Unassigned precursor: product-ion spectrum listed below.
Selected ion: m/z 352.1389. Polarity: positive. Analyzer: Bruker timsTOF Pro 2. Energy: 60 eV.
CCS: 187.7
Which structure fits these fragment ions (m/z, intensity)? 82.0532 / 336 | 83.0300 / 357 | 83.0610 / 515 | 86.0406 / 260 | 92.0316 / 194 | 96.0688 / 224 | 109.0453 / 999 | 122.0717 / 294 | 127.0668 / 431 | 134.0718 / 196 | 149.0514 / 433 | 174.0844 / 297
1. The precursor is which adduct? [M+H]+
2. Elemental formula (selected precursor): C16H17F3N5O+
3. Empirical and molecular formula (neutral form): C16H16F3N5O
4. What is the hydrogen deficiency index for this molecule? 10
5. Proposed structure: Cc1ccc(-c2noc(C(C)Nc3cnn(CC(F)F)c3)n2)cc1F
